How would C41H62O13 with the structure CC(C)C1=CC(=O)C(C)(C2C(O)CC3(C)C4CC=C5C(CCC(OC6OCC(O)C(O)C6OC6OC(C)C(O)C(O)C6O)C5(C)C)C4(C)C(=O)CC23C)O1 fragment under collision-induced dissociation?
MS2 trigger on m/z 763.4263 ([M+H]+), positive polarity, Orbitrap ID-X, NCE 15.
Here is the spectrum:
449.3043 5 C30H41O3+
467.3152 22 C30H43O4+
485.3255 100 C30H45O5+
617.3688 6 C35H53O9+
